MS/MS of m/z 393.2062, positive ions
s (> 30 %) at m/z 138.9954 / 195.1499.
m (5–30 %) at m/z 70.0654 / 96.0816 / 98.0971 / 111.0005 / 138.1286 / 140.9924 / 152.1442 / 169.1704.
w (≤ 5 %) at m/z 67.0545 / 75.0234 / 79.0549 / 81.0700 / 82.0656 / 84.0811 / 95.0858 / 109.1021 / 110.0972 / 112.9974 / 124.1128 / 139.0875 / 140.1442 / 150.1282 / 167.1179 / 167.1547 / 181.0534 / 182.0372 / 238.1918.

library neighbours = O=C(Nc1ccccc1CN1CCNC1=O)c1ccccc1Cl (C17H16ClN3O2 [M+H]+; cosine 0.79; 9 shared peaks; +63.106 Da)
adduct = [M+H]+
neutral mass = 392.1979
formula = C20H29ClN4O2
diagnostic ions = 70.0654 = pyrrolinium (proline/pyrrolidine immonium)
name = 4-chloro-N-(2-{[3-(1-methylpiperidin-4-yl)pyrrolidine-1-carbonyl]amino}ethyl)benzamide
smiles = c1(C(=O)NCCNC(=O)N2CCC(C3CCN(C)CC3)C2)ccc(Cl)cc1
instrument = Bruker timsTOF Pro 2
collision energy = 60 eV
ccs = 186.2
